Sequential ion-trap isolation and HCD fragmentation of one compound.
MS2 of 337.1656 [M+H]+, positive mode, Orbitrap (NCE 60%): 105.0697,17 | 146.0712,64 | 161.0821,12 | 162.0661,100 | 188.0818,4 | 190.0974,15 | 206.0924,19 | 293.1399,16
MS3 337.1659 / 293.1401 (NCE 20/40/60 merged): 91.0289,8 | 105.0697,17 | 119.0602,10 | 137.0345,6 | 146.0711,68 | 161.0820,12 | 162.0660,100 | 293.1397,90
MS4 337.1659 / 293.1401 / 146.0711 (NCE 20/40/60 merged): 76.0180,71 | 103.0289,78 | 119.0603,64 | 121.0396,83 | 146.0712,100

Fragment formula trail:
C19H21N4O2+, minus C2H4O gives C17H17N4O+
1. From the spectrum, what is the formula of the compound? C19H20N4O2
2. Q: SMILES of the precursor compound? c1(Cc2ccc(C)cc2)nc(-c2ccnc(N3CCOCC3)c2)no1
3. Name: 4-(4-{5-[(4-METHYLPHENYL)METHYL]-1,2,4-OXADIAZOL-3-YL}PYRIDIN-2-YL)MORPHOLINE
